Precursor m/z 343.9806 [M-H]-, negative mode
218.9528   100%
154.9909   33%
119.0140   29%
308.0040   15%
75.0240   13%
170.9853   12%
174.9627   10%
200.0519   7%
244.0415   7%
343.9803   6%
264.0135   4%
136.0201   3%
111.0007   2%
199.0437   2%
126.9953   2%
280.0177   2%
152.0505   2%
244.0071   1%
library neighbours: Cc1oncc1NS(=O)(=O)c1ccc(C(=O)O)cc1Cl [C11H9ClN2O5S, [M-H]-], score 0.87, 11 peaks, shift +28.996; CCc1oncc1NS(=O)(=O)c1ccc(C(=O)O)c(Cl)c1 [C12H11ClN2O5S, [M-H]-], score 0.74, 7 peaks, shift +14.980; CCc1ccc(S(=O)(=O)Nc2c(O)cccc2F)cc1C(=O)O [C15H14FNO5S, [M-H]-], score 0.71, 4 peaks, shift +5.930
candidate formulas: C13H9ClFNO5S (+1.4 ppm), C14H2ClF2N5O2 (+4.0 ppm), C16H9Cl2N3S (-4.5 ppm), C10H3N9O2S2 (+8.0 ppm); 99 CHNOPSFCl formulas within 10 ppm
formula: C13H9ClFNO5S
fragments: 308.0040 C13H7FNO5S-; 218.9528 C7H4ClO4S-; 154.9909 C7H4ClO2-; 119.0140 C7H3O2-; 75.0240 C6H3-
groups: carboxylic acid; phenol; aniline nitrogen; sulfonamide; benzene ring; aryl fluoride; aryl chloride
smiles: O=C(O)c1ccc(S(=O)(=O)Nc2c(O)cccc2F)c(Cl)c1
instrument: Bruker timsTOF Pro 2
collision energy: 20/40/60 eV combined
ccs: 166.5
